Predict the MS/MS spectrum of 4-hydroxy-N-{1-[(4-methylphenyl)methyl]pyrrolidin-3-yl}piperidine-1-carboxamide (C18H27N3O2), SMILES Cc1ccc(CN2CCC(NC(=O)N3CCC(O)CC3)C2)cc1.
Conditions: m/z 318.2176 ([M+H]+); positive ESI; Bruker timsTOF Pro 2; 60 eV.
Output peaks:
intense, over 30%: 105.070 [C8H9+]
moderate, 5 to 30%: 77.039 [C6H5+]; 79.055 [C6H7+]; 103.055 [C8H7+]
faint, up to 5%: 84.081 [C5H10N+]
